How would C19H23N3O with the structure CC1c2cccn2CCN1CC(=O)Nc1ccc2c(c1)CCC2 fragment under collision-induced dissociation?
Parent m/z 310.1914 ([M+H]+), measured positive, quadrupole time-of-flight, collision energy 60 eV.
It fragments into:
mass = { 134.0850, 117.0601, 133.0766, 120.0795, 149.1076, 106.0655, 119.0621, 132.0803, 91.0546, 94.0654, 146.0966, 77.0391 };
y = { 1.00, 0.59, 0.52, 0.50, 0.48, 0.47, 0.37, 0.29, 0.29, 0.28, 0.27, 0.26 };
ann = ["C8H10N2+", "", "C8H9N2+", "C8H10N+", "C9H13N2+", "C7H8N+", "C7H7N2+", "C9H10N+", "C7H7+", "C6H8N+", "C10H12N+", "C6H5+"]
Collision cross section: 179.2
